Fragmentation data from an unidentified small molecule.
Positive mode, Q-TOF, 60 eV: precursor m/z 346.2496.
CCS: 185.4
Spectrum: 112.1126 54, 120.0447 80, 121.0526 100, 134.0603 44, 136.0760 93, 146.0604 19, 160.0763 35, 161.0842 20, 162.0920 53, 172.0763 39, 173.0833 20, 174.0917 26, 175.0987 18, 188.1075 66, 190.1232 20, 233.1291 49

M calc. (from [M+H]+): 346.2496 - 1.0073 = 345.2423 Da
Searched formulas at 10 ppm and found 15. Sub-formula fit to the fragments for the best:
C20H31N3O2 +2.0 ppm, 100%
C10H29F2N9O2 +3.2 ppm, 24%
C15H32ClN7 +4.5 ppm, 95%
C13H28FN9O +6.5 ppm, 46%
C17H32F5N -9.2 ppm, 15%
The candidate C20H31N3O2 wins on explained fragment intensity; error +2.0 ppm, RDBE 7.
How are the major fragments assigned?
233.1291 C13H17N2O2+, loss of C7H15N
188.1075 C12H14NO+, loss of C8H18N2O
172.0763 C11H10NO+, loss of C9H22N2O
162.0920 C10H12NO+, loss of C10H20N2O
136.0760 C8H10NO+, loss of C12H22N2O
134.0603 C8H8NO+, loss of C12H24N2O
121.0526 C7H7NO+, loss of C13H25N2O
120.0447 C7H6NO+, loss of C13H26N2O
112.1126 C7H14N+, loss of C13H18N2O2
Structure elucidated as CCC1CC(C)CN1C(=O)NCC1CCN(c2ccccc2OC)C1; its formula is C20H31N3O2.
Positional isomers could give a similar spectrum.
